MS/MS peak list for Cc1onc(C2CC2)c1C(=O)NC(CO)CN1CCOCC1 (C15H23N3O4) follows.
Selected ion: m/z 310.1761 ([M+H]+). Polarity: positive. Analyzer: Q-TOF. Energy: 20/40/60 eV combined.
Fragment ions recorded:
67.0291 (3) (C3H3N2+) / 80.0495 (12) (C5H6N+) / 94.0654 (2) (C6H8N+) / 100.0758 (11) (C5H10NO+) / 107.0606 (30) (C6H7N2+) / 108.0445 (17) (C6H6NO+) / 109.0418 (3) (C5H5N2O+) / 123.0558 (3) (C6H7N2O+) / 144.1023 (3) (C7H14NO2+) / 149.0714 (13) (C8H9N2O+) / 150.0555 (4) (C8H8NO2+) / 151.0515 (4) (C7H7N2O2+) / 154.0865 (2) (C8H12NO2+) / 181.0976 (19) (C9H13N2O2+) / 183.0766 (3) (C8H11N2O3+) / 223.1083 (100) (C11H15N2O3+) / 292.1647 (4) (C15H22N3O3+) / 310.1763 (96) (C15H24N3O4+)
CCS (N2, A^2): 172.0
